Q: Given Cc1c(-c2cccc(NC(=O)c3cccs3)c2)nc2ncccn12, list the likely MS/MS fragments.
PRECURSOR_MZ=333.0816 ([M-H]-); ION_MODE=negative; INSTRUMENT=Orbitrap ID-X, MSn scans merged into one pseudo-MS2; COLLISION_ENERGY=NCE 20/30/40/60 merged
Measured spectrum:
strong (>30%): 41.998 [CNO-] 82.995 [C4H3S-] 249.078 [C14H9N4O-] 333.081 [C18H13N4OS-]
medium (5-30%): 105.046 221.083 [C13H9N4-]
